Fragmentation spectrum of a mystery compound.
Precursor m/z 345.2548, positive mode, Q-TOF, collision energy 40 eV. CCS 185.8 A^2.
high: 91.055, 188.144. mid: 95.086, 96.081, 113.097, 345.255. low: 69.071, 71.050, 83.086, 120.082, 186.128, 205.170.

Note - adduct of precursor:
[M+H]+
Provide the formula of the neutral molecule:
C21H32N2O2
What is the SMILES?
CCC1(C(=O)NC(C)C2CCN(Cc3ccccc3)C2)CCOCC1
